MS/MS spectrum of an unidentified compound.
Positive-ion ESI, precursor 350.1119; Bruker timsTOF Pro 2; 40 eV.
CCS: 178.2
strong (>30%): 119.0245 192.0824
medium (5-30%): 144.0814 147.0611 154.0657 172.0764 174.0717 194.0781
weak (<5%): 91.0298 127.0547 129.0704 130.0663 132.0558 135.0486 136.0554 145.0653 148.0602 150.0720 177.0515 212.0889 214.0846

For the [M+H]+ case the neutral comes to 350.1119 - 1.0073 = 349.1046 Da.
Elemental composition C17H14F3N3O2 (+2.3 ppm, RDBE 11), picked from 87 formulas within 10 ppm.
Fragment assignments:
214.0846 C11H11F3N+, loss of C6H4N2O2
194.0781 C11H10F2N+, loss of C6H5FN2O2
192.0824 C11H11FNO+, loss of C6H4F2N2O
154.0657 C11H8N+, loss of C6H7F3N2O2
119.0245 C6H3N2O+, loss of C11H12F3NO
Annotated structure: 4-{4-hydroxy-2-[2-(trifluoromethyl)phenyl]pyrrolidine-1-carbonyl}-1H-pyrrole-2-carbonitrile (C17H14F3N3O2), C(F)(F)(F)c1ccccc1C1CC(O)CN1C(=O)c1c[nH]c(C#N)c1
